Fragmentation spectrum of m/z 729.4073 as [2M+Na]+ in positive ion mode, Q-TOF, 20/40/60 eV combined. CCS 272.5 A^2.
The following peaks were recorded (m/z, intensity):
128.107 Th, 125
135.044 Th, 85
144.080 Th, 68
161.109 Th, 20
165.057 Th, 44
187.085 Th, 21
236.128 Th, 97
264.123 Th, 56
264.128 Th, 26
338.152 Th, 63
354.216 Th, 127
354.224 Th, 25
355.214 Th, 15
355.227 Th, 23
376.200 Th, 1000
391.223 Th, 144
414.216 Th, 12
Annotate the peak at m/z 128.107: C7H14NO+. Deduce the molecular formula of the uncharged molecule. C21H27N3O2. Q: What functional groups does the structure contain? amide; benzene ring; pyrazole. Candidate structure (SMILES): CC(C)n1cc(C2OCCC2C(=O)N2CCCc3ccccc3C2)cn1.
